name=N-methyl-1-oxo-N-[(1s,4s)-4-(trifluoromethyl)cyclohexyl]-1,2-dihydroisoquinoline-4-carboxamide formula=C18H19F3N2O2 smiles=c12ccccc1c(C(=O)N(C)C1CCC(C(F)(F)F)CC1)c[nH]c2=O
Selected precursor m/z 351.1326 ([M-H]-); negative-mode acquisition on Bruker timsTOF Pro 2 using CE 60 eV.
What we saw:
MAJOR [30-100%] | 143.039, 144.045 [C9H6NO-], 199.052 [C11H7N2O2-]
MODERATE [5-30%] | 115.045, 143.048, 158.062, 172.041 [C10H6NO2-], 185.034, 197.031, 351.129
MINOR [0-5%] | 275.079 [C15H10F3N2-]
